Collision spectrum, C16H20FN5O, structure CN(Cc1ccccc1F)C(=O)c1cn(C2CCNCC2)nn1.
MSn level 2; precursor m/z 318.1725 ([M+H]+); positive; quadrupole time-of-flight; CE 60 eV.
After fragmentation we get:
82.0654:9 83.0296:13 84.0813:19 89.0392:2 101.0391:3 109.0451:100 121.0453:6 136.0550:3
